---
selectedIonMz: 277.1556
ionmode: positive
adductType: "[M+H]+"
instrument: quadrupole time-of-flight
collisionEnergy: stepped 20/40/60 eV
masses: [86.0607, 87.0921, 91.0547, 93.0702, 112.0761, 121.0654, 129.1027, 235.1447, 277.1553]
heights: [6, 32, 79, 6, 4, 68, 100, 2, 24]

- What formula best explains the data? C15H20N2O3
- Groups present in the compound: amide; methoxy; benzene ring; piperazine
- Structural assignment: COc1ccccc1CC(=O)N1CCN(C(C)=O)CC1
